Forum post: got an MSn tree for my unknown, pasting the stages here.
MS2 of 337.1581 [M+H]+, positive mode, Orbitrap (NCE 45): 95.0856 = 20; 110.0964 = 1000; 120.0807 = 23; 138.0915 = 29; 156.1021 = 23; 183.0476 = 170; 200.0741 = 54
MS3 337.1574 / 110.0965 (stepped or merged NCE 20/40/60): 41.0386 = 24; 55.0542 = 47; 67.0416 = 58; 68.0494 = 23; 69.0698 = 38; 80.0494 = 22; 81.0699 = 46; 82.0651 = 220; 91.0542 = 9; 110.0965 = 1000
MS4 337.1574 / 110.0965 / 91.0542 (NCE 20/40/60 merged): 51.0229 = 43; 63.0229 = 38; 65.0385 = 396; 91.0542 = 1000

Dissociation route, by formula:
C17H25N2O3S+, minus C10H13NO3S gives C7H12N+, minus H5N gives C7H7+
1. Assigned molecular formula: C17H24N2O3S
2. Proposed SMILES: CS(=O)(=O)c1ccccc1CCNC(=O)C12CCCC1NCC2
